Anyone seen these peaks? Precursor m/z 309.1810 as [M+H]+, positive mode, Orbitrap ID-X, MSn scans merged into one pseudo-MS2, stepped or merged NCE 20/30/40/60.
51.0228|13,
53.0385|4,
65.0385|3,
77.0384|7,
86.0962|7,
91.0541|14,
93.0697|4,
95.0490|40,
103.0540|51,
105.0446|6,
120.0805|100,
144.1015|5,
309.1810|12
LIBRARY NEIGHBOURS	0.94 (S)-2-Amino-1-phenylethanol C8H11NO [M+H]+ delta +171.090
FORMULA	C16H24N2O4
NP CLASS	Amino acids and Peptides > Small peptides
SMILES	CC(C)CC(NC(=O)C(O)C(N)Cc1ccccc1)C(=O)O
NAME	Bestatin
MAIN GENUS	Streptomyces
